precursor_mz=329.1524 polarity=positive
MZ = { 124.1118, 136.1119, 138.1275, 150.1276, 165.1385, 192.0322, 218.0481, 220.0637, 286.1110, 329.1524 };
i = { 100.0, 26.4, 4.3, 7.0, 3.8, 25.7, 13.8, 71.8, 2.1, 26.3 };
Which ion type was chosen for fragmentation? [M+H]+
Formula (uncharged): C18H21ClN4
Precursor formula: C18H22ClN4+
Write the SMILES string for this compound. Clc1ccc2nc(N3CC(N4CC5CCCC5C4)C3)cnc2c1
MS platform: Orbitrap ID-X
Which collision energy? 30% (normalized)
